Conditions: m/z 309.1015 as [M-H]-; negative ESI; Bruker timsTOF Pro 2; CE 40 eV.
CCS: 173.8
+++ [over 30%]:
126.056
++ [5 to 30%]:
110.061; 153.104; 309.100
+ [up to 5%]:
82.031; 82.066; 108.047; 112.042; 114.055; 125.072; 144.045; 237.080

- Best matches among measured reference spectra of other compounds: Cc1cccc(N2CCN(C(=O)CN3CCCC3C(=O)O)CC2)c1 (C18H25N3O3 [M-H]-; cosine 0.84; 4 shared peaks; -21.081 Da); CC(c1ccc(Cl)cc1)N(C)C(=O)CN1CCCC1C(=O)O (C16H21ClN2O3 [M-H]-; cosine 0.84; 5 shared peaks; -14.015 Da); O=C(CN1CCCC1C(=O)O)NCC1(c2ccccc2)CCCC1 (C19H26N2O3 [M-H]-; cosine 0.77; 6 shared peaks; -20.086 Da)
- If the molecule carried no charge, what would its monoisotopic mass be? 310.1084
- Molecular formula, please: C15H19ClN2O3
- Main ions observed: 237.080 C12H14ClN2O-, 153.104 C8H13N2O-, 126.056 C6H8NO2-, 114.055 C5H8NO2-, 110.061 C6H8NO-
- Groups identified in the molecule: carboxylic acid, amide, tertiary amine, benzene ring, pyrrolidine, aryl chloride
- Structure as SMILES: CC(NC(=O)CN1CCCC1C(=O)O)c1ccccc1Cl
